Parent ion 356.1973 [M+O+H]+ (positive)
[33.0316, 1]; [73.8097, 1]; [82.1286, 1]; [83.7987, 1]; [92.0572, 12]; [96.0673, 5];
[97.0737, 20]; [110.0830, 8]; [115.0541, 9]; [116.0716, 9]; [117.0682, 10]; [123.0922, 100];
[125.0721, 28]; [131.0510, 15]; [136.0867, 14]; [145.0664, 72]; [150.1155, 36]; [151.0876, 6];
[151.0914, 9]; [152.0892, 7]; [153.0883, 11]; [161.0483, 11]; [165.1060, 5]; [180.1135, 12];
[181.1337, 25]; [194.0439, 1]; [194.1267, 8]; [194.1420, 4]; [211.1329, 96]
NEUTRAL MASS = 339.1947
FORMULA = C20H25N3O2
FRAGMENTS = 181.1337 C10H17N2O+, 150.1155 C9H14N2+, 145.0664 C10H9O+, 131.0510 C9H7O+, 123.0922 C7H11N2+
NAME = 2-[(2S,4R)-1-[(2H-chromen-3-yl)methyl]-4-methoxypyrrolidin-2-yl]-4,5-dimethyl-1H-imidazole
SMILES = C1(c2nc(C)c(C)[nH]2)CC(OC)CN1CC1=Cc2ccccc2OC1
INSTRUMENT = Bruker timsTOF Pro 2
COLLISION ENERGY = 40 eV
CCS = 182.2
